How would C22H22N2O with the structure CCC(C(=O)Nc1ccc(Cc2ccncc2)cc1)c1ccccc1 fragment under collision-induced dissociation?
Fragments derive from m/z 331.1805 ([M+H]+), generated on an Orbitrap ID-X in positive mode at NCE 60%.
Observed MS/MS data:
{"ions": [[91.054, 999, "C7H7+"], [93.057, 374, "C6H7N+"], [119.085, 101, "C9H11+"], [183.092, 127, "C12H11N2+"], [184.099, 841, "C12H12N2+"], [185.107, 153, "C12H13N2+"], [301.133, 61, "C20H17N2O+"], [331.180, 63, "C22H23N2O+"]]}
